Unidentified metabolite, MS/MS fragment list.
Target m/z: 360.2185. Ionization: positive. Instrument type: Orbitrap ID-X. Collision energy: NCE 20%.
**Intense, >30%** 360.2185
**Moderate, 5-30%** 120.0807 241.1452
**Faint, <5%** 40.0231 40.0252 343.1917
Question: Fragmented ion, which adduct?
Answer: [M+H]+
Question: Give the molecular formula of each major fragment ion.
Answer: 241.1452 C14H17N4+, 120.0807 C8H10N+
Question: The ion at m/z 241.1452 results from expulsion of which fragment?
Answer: C8H9N
Question: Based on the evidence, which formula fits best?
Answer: C22H25N5
Question: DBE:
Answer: 13
Question: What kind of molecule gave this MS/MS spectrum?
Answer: Imidazoquinolines
Question: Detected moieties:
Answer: primary amine, aniline nitrogen, benzene ring, pyridine, imidazole
Question: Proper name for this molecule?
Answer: TLR7/8 agonist 1
Question: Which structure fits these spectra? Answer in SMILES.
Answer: C(N)c1ccc(Cn2c(CCCC)nc3c(N)nc4ccccc4c32)cc1
